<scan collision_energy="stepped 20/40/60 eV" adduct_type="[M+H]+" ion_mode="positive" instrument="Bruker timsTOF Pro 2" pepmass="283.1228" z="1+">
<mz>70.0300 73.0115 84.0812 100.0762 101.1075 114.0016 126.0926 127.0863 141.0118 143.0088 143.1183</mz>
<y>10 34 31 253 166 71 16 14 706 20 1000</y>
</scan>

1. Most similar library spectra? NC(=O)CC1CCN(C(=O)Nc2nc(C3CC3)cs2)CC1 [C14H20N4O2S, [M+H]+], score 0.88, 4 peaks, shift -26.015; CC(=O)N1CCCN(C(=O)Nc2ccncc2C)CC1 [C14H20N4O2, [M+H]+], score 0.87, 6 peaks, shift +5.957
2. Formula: C12H18N4O2S
3. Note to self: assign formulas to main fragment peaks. 143.1183 C7H15N2O+, 141.0118 C5H5N2OS+, 100.0762 C5H10NO+
4. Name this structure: 4-acetyl-N-(4-methyl-1,3-thiazol-2-yl)-1,4-diazepane-1-carboxamide
5. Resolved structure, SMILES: CC(=O)N1CCCN(C(=O)Nc2nc(C)cs2)CC1
